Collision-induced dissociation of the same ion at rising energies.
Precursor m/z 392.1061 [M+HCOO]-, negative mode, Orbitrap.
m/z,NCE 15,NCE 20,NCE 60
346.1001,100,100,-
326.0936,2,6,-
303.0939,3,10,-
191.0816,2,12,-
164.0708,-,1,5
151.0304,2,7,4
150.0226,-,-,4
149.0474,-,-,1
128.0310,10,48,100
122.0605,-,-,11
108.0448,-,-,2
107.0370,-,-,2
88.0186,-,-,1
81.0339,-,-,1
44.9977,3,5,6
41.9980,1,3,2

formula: C17H15F2N3O3
smiles: Cc1noc(C)c1-c1ccc(CNC(=O)Nc2c(F)cccc2F)o1
